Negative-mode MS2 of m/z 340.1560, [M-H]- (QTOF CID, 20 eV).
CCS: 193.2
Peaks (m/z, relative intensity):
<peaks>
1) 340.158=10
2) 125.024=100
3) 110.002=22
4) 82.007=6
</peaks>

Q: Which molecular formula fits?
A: C20H23NO4
Q: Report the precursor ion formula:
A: C20H22NO4-
Q: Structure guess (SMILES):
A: COc1coc(C(=O)NCC2(c3ccc(C)c(C)c3)CCC2)cc1=O
Q: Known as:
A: N-{[1-(3,4-dimethylphenyl)cyclobutyl]methyl}-5-methoxy-4-oxo-4H-pyran-2-carboxamide
